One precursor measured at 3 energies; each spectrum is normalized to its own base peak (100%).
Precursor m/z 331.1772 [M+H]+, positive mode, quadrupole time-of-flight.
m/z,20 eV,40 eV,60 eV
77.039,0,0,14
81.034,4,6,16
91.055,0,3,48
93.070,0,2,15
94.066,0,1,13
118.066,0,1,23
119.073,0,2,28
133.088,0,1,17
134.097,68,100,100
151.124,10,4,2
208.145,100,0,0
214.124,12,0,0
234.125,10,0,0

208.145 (C11H18N3O+) is most intense at low collision energy but is overtaken by 134.097 (C9H12N+) at high collision energy.
formula: C17H22N4O3
smiles: CN(C)c1cccc(CNC(=O)CNC(=O)NCc2ccco2)c1
